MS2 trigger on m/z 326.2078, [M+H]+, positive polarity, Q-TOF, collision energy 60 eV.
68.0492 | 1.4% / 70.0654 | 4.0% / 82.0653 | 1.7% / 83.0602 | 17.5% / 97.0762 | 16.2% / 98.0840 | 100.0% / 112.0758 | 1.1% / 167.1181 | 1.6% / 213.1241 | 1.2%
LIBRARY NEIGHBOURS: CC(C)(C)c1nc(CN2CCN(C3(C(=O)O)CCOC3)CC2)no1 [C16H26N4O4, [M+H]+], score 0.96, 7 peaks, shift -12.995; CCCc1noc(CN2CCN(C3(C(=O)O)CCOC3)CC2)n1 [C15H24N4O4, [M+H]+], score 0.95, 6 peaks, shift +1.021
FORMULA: C16H27N3O4
FRAGMENTS: 98.0840 C5H10N2+; 97.0762 C5H9N2+; 83.0602 C4H7N2+; 70.0654 C4H8N+
SMILES: O=C(CN1CCN(C2(C(=O)O)CCOC2)CC1)N1CCCCC1
